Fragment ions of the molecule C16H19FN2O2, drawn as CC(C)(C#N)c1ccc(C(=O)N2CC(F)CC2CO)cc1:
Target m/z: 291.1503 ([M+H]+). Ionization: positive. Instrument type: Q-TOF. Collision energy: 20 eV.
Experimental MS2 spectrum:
m/z: 102.0722 I: 357 ann: C5H9FN+
m/z: 172.0763 I: 1000
m/z: 273.1409 I: 62 ann: C16H18FN2O+
m/z: 291.1508 I: 378 ann: C16H20FN2O2+
